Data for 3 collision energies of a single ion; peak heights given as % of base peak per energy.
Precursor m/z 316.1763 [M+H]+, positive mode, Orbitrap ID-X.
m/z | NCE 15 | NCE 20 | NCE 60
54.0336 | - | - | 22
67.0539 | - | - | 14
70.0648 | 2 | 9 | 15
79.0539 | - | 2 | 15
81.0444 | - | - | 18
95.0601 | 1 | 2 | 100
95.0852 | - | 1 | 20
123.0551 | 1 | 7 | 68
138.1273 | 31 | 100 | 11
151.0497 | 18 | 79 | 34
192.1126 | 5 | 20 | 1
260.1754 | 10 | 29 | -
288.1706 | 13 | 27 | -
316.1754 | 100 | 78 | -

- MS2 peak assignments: 138.1273 C9H16N+, 95.0852 C7H11+, 79.0539 C6H7+, 70.0648 C4H8N+, 67.0539 C5H7+, 54.0336 C3H4N+
- Elemental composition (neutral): C16H21N5O2
- What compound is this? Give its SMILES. Cc1cn2nnc(C(=O)N3CCCC3C3CCCC3)c2c(=O)[nH]1
